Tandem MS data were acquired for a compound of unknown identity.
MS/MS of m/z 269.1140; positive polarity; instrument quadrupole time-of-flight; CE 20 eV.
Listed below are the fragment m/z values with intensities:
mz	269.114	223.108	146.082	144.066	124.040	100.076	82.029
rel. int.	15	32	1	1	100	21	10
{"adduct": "[M+H]+", "formula": "C12H16N2O5", "smiles": "Cc1onc(C)c1C(=O)N1CCOC(C)(C(=O)O)C1"}
